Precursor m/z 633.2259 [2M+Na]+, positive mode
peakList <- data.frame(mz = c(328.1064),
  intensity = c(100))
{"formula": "C15H16FN3O3", "instrument": "Bruker timsTOF Pro 2", "collision_energy": "20 eV", "ccs": "239.9"}
